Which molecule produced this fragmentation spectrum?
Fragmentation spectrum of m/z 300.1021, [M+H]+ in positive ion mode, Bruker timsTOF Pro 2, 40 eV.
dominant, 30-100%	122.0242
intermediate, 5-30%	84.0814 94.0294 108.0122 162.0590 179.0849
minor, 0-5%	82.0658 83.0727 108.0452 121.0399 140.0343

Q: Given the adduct [M+H]+, what is the neutral mass? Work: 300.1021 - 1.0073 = 299.0948 Da.
41 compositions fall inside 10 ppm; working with C12H17N3O4S (+2.8 ppm; RDBE 6).
Consistent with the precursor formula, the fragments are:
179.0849 C6H15N2O2S+, loss of C6H3NO2
162.0590 C6H12NO2S+, loss of C6H6N2O2
122.0242 C6H4NO2+, loss of C6H14N2O2S
94.0294 C5H4NO+, loss of C7H14N2O3S
84.0814 C5H10N+, loss of C7H8N2O4S
Fragmentation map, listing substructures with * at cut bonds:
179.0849 *NCC1CCN(S(C)(=O)=O)C1
162.0590 *CC1CCN(S(C)(=O)=O)C1
122.0242 *C(=O)c1cccnc1O
94.0294 *c1cccnc1O
It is 2-hydroxy-N-[(1-methanesulfonylpyrrolidin-3-yl)methyl]pyridine-3-carboxamide, C12H17N3O4S; SMILES string CS(=O)(=O)N1CCC(CNC(=O)c2cccnc2O)C1.
